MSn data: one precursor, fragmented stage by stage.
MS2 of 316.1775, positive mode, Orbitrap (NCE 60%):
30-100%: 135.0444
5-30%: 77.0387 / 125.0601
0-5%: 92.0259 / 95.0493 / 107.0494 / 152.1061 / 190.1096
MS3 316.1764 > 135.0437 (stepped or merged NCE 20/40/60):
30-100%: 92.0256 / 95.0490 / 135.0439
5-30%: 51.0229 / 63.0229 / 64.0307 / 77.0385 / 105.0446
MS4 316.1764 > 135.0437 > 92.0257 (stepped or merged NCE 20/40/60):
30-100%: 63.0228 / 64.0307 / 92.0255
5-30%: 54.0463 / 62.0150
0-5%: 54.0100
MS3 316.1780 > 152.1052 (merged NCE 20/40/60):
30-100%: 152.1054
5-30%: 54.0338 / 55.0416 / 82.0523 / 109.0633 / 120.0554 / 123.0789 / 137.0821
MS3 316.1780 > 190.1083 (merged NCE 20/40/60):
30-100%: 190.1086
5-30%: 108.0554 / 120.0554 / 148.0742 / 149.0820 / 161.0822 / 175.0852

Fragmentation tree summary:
C16H22N5O2+ -(C8H15N5)-> C8H7O2+ -(C2H3O)-> C6H4O+
C16H22N5O2+ -(C9H10NO2)-> C7H12N4+
C16H22N5O2+ -(C7H10O2)-> C9H12N5+
Q: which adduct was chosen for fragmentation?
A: [M+H]+
Q: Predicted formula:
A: C16H21N5O2
Q: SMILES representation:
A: N(C)(C)c1nc(N(C)C)ncc1NC(=O)c1ccc(OC)cc1
